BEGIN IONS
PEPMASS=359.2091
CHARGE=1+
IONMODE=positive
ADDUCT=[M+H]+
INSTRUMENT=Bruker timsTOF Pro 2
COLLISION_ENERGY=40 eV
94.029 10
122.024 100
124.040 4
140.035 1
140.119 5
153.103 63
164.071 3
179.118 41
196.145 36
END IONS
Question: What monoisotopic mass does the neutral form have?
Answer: 358.2005
Question: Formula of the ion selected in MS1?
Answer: C19H27N4O3+
Question: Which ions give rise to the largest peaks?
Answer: 179.118 C10H15N2O+, 153.103 C8H13N2O+, 122.024 C6H4NO2+
Question: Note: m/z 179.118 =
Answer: C10H15N2O+
Question: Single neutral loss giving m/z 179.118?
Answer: C9H12N2O2
Question: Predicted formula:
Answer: C19H26N4O3
Question: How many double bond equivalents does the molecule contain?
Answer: 9
Question: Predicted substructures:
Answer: amide, pyridine, piperidine
Question: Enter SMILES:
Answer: CC(C)Oc1ncccc1C(=O)N1CCCC(c2nnc(CC)o2)C1C
